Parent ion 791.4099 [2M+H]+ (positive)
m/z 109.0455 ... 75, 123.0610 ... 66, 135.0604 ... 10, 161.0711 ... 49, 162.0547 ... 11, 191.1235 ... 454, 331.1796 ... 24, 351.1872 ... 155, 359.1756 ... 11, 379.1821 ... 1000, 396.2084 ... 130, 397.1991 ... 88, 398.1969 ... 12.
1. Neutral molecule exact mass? 395.2009
2. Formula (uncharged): C23H26FN3O2
3. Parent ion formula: C46H53F2N6O4+
4. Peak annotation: 396.2084 C23H27FN3O2+, 379.1821 C23H24FN2O2+, 351.1872 C22H24FN2O+, 191.1235 C13H16F+, 123.0610 C8H8F+
5. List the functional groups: amide, urea, benzene ring, aryl fluoride
6. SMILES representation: NC(=O)N1CCc2ccc(NC(=O)C3(Cc4cccc(F)c4)CCCCC3)cc21
7. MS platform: Bruker timsTOF Pro 2
8. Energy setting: 60 eV
9. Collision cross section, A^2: 277.0
